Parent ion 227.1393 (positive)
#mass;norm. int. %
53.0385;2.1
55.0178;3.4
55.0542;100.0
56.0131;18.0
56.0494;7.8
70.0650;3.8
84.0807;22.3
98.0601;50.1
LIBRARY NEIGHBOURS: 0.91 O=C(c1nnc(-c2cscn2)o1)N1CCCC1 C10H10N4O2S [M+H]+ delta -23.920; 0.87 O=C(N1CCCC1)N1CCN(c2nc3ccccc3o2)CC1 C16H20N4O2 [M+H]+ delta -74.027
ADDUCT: [M+H]+
CANDIDATE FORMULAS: C11H18N2O3 (+1.2 ppm), C9H20F2N2S (+2.2 ppm), C8H19FN2O4 (-3.8 ppm)
FORMULA: C11H18N2O3
PRECURSOR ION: C11H19N2O3+
FRAGMENTS: 98.0601 C5H8NO+; 84.0807 C5H10N+; 56.0494 C3H6N+; 56.0131 C2H2NO+; 55.0542 C4H7+
DIAGNOSTIC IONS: 84.0807 = tetrahydropyridinium (piperidine type); 70.0650 = pyrrolinium (proline/pyrrolidine immonium)
GROUPS: carboxylic acid, urea, piperidine, pyrrolidine
SMILES: C1CCCN1C(=O)N1CCCC(C(=O)O)C1
NAME: 1-(pyrrolidine-1-carbonyl)piperidine-3-carboxylic acid
INSTRUMENT: Orbitrap ID-X
COLLISION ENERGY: NCE 60%
